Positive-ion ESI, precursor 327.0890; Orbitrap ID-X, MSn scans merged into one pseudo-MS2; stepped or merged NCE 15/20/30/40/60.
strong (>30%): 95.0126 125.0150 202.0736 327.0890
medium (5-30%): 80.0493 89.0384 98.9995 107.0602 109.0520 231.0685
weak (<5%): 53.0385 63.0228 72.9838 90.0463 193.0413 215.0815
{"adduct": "[M+H]+", "formula": "C18H15ClN2O2", "smiles": "c1cc(CNc2ccc(NC(=O)c3ccco3)cc2)ccc1Cl", "name": "N-{4-[(4-chlorobenzyl)amino]phenyl}furan-2-carboxamide"}
